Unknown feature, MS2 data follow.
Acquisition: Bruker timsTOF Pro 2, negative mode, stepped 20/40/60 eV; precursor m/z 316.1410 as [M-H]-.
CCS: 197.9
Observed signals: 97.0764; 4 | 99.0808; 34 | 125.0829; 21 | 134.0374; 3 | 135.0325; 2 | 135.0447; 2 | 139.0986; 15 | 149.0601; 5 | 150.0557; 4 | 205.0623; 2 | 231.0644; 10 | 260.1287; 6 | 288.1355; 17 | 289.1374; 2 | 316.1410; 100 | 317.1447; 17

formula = C15H19N5O3
groups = ester, amide, methoxy, benzene ring
smiles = CC(C)(C)c1nnnn1CC(=O)Nc1ccc(C(=O)OC)cc1
